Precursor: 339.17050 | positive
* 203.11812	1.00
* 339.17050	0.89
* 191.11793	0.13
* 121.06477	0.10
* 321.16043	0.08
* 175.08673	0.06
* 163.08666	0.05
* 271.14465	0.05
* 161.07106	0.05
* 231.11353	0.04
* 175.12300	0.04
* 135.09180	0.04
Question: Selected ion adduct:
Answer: [M+H]+
Question: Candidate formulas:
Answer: C20H22N2O3 (+0.5 ppm), C10H20F2N8O3 (+1.7 ppm), C8H22F4N8S (+2.4 ppm); 23 CHNOPSFCl formulas within 5 ppm
Question: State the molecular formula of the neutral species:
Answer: C20H22N2O3
Question: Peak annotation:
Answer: 321.16043 C20H21N2O2+; 271.14465 C16H19N2O2+; 203.11812 C12H15N2O+; 191.11793 C11H15N2O+; 175.08673 C10H11N2O+; 163.08666 C9H11N2O+; 161.07106 C9H9N2O+; 121.06477 C8H9O+
Question: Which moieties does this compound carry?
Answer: amide, benzene ring
Question: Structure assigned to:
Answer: N-(2-methyl-3-{[(3-methylphenoxy)acetyl]amino}phenyl)cyclopropanecarboxamide
Question: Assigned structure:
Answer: Cc1cccc(OCC(=O)Nc2cccc(NC(=O)C3CC3)c2C)c1
Question: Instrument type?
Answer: Orbitrap ID-X
Question: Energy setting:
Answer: NCE 20%
